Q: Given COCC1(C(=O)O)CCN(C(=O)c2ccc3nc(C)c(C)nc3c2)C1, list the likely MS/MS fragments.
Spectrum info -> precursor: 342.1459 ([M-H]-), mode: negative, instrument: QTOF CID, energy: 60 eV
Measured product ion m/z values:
108.0464/0.11  156.0683/0.67  157.0747/1.00  157.0795/0.39  240.1129/0.24  266.1295/0.30
